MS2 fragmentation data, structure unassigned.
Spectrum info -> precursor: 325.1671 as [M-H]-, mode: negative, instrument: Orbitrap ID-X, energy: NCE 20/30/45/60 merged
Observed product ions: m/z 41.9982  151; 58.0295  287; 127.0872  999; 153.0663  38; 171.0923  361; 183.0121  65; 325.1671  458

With [M-H]- as the ion type, we get M = 325.1671 + 1.0073 = 326.1744.
Accurate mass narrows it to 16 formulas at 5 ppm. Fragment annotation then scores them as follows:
C9H24FN8O2P 0.0 ppm, 97%
C18H22N4O2 +0.3 ppm, 97%
C10H24ClFN8O -0.6 ppm, 97%
C15H23FN4O3 -3.2 ppm, 97%
C16H27N2O3P -4.8 ppm, 97%
Rather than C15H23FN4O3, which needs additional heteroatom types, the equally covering C18H22N4O2 is selected (+0.3 ppm, RDBE 10).
MS2 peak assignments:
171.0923 C11H11N2-, loss of C7H10N2O2
153.0663 C7H9N2O2-, loss of C11H12N2
127.0872 C6H11N2O-, loss of C12H10N2O
58.0295 C2H4NO-, loss of C16H17N3O
41.9982 CNO-, loss of C17H21N3O; cyanate
Hit: N1-(2-ethylquinolin-4-yl)piperidine-1,3-dicarboxamide, C18H22N4O2, CCc1cc(NC(=O)N2CCCC(C(N)=O)C2)c2ccccc2n1
